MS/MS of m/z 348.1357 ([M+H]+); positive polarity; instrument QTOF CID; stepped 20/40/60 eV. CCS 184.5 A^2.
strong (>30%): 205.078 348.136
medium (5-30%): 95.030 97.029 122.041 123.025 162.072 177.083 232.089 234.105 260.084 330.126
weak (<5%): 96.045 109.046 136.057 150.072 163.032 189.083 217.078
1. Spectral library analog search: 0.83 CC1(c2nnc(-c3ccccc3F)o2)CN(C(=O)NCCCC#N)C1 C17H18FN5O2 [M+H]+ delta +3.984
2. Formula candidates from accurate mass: C17H18FN3O4 (+0.8 ppm), C14H22ClF4NO2 (+2.6 ppm), C11H27FN3O2PS2 (+5.2 ppm); 74 CHNOPSFCl formulas within 10 ppm
3. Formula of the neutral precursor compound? C17H18FN3O4
4. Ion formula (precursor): C17H19FN3O4+
5. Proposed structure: CC1(c2nnc(-c3cccc(F)c3)o2)CN(C(=O)C2(O)CCOC2)C1
